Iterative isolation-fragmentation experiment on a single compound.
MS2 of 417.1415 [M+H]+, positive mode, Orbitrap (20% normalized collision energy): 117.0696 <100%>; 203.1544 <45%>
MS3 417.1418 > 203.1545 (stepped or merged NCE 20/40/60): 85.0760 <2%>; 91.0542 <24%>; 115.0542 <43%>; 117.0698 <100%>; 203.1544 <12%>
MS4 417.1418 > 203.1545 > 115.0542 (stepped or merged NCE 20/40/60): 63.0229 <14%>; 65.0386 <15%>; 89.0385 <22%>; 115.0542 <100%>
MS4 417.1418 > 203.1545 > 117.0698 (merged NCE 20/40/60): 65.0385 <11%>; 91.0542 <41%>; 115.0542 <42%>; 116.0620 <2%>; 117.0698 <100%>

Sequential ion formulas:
C20H25N4O2S2+ -(C7H6N2O2S2)-> C13H19N2+ -(C4H12N2)-> C9H7+
C20H25N4O2S2+ -(C7H6N2O2S2)-> C13H19N2+ -(C4H10N2)-> C9H9+
- Determine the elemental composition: C20H24N4O2S2
- 2D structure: NS(=O)(=O)c1ccc(NC(=S)N2CCN(CC=Cc3ccccc3)CC2)cc1
